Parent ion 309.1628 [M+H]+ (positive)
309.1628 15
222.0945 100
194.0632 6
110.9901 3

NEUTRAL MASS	308.1558
FORMULA	C16H24N2O2S
NAME	4-{2-[1-(THIOPHENE-3-CARBONYL)PIPERIDIN-2-YL]ETHYL}MORPHOLINE
SMILES	N1(CCC2CCCCN2C(=O)c2ccsc2)CCOCC1
INSTRUMENT	Orbitrap ID-X
COLLISION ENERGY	NCE 30
